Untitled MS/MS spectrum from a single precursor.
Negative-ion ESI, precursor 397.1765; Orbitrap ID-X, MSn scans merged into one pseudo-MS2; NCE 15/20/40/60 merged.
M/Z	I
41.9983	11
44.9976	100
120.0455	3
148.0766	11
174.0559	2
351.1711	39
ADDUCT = [M+HCOO]-
FORMULA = C21H24N2O3
GROUPS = amide, lactam, methoxy, benzene ring
SMILES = COc1ccc(N2CC(CNC(=O)c3ccc(C)c(C)c3)CC2=O)cc1
